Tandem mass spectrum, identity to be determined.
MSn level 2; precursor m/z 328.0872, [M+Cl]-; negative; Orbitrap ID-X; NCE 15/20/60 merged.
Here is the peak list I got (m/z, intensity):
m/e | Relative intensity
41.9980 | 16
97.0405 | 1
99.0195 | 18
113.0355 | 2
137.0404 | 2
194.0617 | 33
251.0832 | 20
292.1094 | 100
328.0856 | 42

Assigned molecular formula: C14H16FN3O3
Annotation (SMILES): Cc1nocc1NC(=O)NCC(C)(O)c1ccc(F)cc1
